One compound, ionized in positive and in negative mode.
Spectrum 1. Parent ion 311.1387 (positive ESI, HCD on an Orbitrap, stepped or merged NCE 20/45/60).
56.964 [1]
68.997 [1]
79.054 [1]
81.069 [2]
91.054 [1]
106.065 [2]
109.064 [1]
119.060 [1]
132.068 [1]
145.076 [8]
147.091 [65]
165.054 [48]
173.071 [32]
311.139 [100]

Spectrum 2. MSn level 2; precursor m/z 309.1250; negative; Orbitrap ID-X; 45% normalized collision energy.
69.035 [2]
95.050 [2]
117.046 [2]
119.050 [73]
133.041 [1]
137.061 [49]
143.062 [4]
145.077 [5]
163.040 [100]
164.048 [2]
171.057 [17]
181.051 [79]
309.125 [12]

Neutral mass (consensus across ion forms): 310.1314 from 311.1387 as [M+H]+; 310.1323 from 309.1250 as [M-H]-
{"formula": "C18H18N2O3", "fragments": "from the [M+H]+ precursor, 173.071 C10H9N2O+; 165.054 C9H9O3+; 147.091 C9H11N2+; 145.076 C9H9N2+", "class": "Organooxygen compounds", "smiles": "c1(CC)cc(C(=O)Cc2nc3ccccc3n2C)c(O)cc1O"}
